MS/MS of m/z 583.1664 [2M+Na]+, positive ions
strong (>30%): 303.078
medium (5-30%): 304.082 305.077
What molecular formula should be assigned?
C13H16N2O3S
Instrument:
Bruker timsTOF Pro 2
Energy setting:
20 eV
CCS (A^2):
236.2
